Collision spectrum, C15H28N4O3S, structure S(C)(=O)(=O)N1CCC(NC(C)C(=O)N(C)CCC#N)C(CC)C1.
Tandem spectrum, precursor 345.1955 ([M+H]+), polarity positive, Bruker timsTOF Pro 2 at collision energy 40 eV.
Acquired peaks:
+++ over 30%: 233.133	190.090	162.059	148.044	112.112	110.097	84.081	83.086. ++ 5 to 30%: 188.074	134.027	122.027	108.012	97.076	96.080	95.086	85.076	82.066	70.065	68.050. + up to 5%: 81.000.
CCS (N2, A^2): 176.7
